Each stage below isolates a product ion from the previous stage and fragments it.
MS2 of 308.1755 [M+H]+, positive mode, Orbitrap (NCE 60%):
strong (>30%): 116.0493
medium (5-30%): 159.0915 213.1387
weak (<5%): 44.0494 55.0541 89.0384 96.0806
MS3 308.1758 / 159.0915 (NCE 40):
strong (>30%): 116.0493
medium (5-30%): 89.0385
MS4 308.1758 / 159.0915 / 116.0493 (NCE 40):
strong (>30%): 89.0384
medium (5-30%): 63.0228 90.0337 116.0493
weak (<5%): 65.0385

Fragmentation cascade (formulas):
C19H22N3O+, minus C9H11NO gives C10H11N2+, minus C2H5N gives C8H6N+
Formula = C19H21N3O
Smiles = N#Cc1ccc(CN2CCCC(COc3ccncc3)C2)cc1
